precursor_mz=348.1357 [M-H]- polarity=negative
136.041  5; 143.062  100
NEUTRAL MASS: 349.1426
CANDIDATE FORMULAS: C20H19N3O3 (+1.0 ppm), C16H23F3NO2P (+3.2 ppm), C18H24NO4P (-3.8 ppm), C14H24ClN3O5 (+7.2 ppm); 65 CHNOPSFCl formulas within 10 ppm
FORMULA: C20H19N3O3
SMILES: O=C(Nc1ccc2ccccc2n1)C1CCCN(C(=O)c2ccco2)C1
INSTRUMENT: Bruker timsTOF Pro 2
COLLISION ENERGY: 40 eV
CCS: 186.8
